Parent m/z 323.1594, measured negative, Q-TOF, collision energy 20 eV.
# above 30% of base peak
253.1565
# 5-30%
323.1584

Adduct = [M-H]-
Formula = C14H23F3N2O3
Precursor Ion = C14H22F3N2O3-
Fragments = 253.1565 C13H21N2O3-
Smiles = CCC(NC(=O)CN1CCCCCCC1=O)C(O)C(F)(F)F
